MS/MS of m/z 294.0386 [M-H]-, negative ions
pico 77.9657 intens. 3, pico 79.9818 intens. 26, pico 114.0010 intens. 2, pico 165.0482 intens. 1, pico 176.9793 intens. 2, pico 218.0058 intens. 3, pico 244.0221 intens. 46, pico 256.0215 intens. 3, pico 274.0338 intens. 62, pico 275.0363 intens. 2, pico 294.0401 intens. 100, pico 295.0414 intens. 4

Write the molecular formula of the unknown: C9H14FN3O3S2
What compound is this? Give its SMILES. Cc1nc(N2CC(F)CC2CO)sc1S(N)(=O)=O
Which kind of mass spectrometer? Bruker timsTOF Pro 2
Which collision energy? 20 eV
Collision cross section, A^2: 165.9
